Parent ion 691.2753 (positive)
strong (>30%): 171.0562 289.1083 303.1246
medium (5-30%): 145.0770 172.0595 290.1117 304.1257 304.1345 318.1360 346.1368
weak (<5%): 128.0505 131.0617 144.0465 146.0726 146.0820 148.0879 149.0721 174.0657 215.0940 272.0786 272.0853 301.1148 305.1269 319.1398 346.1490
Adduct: [2M+H]+
Formula: C18H15N7O
Groups: amide, benzene ring, pyrazole
Smiles: c1(-c2nnnn2C)cccc(NC(=O)c2cnn(-c3ccccc3)c2)c1
Name: N-[3-(1-methyl-1H-1,2,3,4-tetrazol-5-yl)phenyl]-1-phenyl-1H-pyrazole-4-carboxamide
Instrument: Bruker timsTOF Pro 2
Collision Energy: 60 eV
Ccs: 262.9
